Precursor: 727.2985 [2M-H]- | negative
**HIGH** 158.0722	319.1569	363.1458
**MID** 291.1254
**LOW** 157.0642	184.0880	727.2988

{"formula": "C20H20N4O3", "fragments": "363.1458 C20H19N4O3-, 319.1569 C19H19N4O-, 158.0722 C9H8N3-", "smiles": "COc1cccc(C(C(=O)O)N2CCn3c(nnc3-c3ccccc3)C2)c1", "instrument": "Bruker timsTOF Pro 2", "collision_energy": "20/40/60 eV combined", "ccs": "262.9"}
